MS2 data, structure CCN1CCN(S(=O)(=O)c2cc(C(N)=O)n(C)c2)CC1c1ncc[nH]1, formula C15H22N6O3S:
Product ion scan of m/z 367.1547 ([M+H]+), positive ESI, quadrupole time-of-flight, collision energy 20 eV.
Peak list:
strong (>30%): 299.1182 [C12H19N4O3S+] 367.1556 [C15H23N6O3S+]
medium (5-30%): 69.0448 [C3H5N2+] 111.0922 [C6H11N2+] 112.0999 [C6H12N2+] 301.1172
weak (<5%): 285.1031 [C11H17N4O3S+]
Collision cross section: 186.9
